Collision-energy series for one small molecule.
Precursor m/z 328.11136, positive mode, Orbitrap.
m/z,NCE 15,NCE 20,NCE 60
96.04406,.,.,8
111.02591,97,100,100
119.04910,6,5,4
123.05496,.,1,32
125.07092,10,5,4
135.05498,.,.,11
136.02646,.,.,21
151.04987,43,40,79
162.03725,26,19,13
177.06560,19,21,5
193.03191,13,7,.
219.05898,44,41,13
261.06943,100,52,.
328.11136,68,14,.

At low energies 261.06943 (C13H13N2O2S+) dominates the spectrum; 111.02591 (C6H7S+) does so at high energies.
Q: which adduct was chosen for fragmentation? [M+H]+. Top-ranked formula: C17H17N3O2S. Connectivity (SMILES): COc1ccc(NC(=O)CC(c2ccsc2)n2cccc2)cn1.
